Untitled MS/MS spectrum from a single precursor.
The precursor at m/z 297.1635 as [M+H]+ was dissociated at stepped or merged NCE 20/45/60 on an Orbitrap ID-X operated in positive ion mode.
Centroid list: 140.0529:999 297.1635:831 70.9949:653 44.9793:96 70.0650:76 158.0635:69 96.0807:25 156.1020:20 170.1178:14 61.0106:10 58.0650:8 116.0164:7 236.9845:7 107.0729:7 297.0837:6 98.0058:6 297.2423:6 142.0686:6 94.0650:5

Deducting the [M+H]+ adduct from the precursor gives 297.1635 - 1.0073 = 296.1562 Da.
Within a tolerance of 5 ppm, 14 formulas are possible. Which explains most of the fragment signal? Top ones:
C8H24N8S2 -1.1 ppm, 45%
C15H24N2O2S +1.3 ppm, 100%
C12H25FN2O3S -2.6 ppm, 49%
C10H25ClN6S +4.2 ppm, 44%
Looks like C15H24N2O2S is the answer: fragments fit, +1.3 ppm, RDBE 5.
Reading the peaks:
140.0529 C7H10NS+, loss of C8H15NO2
70.0650 C4H8N+, loss of C11H17NO2S
Correct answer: CC(C)c1nc(CN2CCCC(CCC(=O)O)C2)cs1 with formula C15H24N2O2S
